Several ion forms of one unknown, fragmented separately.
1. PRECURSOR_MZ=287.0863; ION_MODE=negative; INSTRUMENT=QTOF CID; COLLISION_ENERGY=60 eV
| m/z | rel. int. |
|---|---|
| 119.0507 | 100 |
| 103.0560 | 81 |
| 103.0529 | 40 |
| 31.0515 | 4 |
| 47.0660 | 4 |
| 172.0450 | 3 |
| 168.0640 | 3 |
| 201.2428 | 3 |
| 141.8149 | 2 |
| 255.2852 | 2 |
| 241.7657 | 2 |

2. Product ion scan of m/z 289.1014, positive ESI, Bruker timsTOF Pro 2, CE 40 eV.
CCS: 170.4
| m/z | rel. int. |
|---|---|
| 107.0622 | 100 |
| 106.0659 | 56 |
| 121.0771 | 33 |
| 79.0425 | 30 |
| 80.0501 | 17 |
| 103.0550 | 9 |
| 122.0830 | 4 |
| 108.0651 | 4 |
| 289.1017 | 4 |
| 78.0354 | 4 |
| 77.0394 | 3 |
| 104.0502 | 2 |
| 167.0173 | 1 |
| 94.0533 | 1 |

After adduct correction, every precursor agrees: 288.0936 from 287.0863 as [M-H]-; 288.0941 from 289.1014 as [M+H]+.
1. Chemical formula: C15H16N2O2S
2. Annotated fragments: from the [M+H]+ precursor, 121.0771 C7H9N2+; 106.0659 C7H8N+; 103.0550 C8H7+; 80.0501 C5H6N+; 79.0425 C5H5N+
3. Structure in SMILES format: C=Cc1ccc(S(=O)(=O)NC(C)c2cccnc2)cc1
